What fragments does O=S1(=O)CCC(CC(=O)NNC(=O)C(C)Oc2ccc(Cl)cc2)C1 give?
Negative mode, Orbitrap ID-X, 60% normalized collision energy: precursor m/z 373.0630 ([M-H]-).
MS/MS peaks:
|Ion m/z|intensity|
|:---|:---|
|63.9617|45|
|64.9695|7|
|69.0338|3|
|71.0494|30|
|78.9850|11|
|85.0398|8|
|117.0005|3|
|126.9945|100|
